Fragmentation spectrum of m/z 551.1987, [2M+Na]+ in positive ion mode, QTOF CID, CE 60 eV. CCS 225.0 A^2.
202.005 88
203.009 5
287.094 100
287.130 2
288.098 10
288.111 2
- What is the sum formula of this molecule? C12H16N4OS
- What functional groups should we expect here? urea; imidazole; thiazole
- Structure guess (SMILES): CCN(C(=O)NCc1cn2ccsc2n1)C1CC1
